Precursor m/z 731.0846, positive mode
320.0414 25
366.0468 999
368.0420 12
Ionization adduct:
[2M+H]+
Molecular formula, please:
C16H15NO5S2
Fragment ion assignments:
366.0468 C16H16NO5S2+
Any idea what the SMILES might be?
O=C(O)C1CCCN1C(=O)c1ccc(S(=O)(=O)c2ccccc2)s1
Which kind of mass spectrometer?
Bruker timsTOF Pro 2
Collision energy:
20 eV
Collision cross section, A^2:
253.2
